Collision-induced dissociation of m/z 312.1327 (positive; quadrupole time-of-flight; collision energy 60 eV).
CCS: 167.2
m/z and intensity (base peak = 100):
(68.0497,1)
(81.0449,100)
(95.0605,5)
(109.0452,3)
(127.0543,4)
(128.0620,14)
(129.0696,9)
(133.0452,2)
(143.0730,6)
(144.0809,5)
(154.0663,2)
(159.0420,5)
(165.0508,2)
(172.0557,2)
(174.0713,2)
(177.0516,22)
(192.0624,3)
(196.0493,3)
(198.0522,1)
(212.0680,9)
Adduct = [M+H]+
Formula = C15H16F3N3O
Smiles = OC1CC(c2cccc(C(F)(F)F)c2)N(Cc2cc[nH]n2)C1
